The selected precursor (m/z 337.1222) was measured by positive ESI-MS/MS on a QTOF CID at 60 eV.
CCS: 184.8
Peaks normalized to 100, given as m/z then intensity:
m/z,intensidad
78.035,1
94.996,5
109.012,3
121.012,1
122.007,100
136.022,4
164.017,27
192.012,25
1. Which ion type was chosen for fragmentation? [M+H]+
2. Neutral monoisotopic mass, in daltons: 336.1144
3. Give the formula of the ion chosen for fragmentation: C16H21N2O4S+
4. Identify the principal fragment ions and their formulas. 192.012 C9H6NO2S+; 164.017 C8H6NOS+; 136.022 C7H6NS+; 122.007 C6H4NS+
5. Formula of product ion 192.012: C9H6NO2S+
6. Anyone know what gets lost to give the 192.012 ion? C7H15NO2
7. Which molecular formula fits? C16H20N2O4S
8. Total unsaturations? 8
9. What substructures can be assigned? carboxylic acid; amide; lactam; thioether; benzene ring
10. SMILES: CC(C)CC(CNC(=O)c1ccc2c(c1)NC(=O)CS2)C(=O)O
